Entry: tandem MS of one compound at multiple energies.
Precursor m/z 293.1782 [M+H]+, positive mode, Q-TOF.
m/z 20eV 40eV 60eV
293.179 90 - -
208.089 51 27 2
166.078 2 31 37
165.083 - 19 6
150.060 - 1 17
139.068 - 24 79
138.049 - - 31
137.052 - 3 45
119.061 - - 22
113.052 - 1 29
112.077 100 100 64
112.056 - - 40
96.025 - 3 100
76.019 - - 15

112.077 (C6H10NO+) is most intense at low collision energy but is overtaken by 96.025 (C5H3FN+) at high collision energy.
Main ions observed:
208.089 C10H11FN3O+; 166.078 C8H9FN3+; 165.083 C9H10FN2+; 150.060 C8H7FN2+; 139.068 C7H8FN2+; 137.052 C7H6FN2+; 113.052 C5H6FN2+; 112.077 C6H10NO+
Formula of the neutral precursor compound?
C15H21FN4O
Molecular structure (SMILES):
O=C(N1CCCCC1)N1CCN(c2ncccc2F)CC1
